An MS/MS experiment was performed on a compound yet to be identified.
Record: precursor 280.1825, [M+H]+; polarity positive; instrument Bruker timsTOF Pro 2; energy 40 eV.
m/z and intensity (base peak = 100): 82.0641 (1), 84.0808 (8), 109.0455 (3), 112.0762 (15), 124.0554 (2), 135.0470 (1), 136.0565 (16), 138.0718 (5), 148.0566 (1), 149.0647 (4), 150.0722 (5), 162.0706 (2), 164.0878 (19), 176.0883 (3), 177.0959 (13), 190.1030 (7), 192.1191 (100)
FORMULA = C15H22FN3O
SMILES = Cc1cc(F)ccc1N1CCCC(NC(=O)C(C)N)C1
NAME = 2-amino-N-[1-(4-fluoro-2-methylphenyl)piperidin-3-yl]propanamide
